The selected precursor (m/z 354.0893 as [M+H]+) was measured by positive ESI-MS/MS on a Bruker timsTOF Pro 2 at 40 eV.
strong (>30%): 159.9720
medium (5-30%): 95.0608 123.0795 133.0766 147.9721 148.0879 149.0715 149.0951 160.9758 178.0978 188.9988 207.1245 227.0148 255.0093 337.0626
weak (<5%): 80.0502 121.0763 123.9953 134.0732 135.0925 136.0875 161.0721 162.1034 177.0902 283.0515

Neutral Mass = 353.0810
Precursor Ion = C15H18Cl2N5O+
Fragments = 188.9988 C7H7Cl2N2+; 159.9720 C6H4Cl2N+; 95.0608 C5H7N2+
Formula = C15H17Cl2N5O
Groups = amide; tertiary amine; pyridine; pyrrolidine; pyrazole; aryl chloride
Smiles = Cn1cc(C2CN(Cc3ncc(Cl)cc3Cl)CC2C(N)=O)cn1
Name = (3R,4S)-1-[(3,5-dichloropyridin-2-yl)methyl]-4-(1-methyl-1H-pyrazol-4-yl)pyrrolidine-3-carboxamide
